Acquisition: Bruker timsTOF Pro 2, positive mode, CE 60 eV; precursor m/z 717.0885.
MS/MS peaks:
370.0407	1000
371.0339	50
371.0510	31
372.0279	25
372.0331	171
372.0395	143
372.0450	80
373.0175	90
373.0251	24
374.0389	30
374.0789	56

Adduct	[2M+Na]+
Formula	C15H16Cl2FNO3
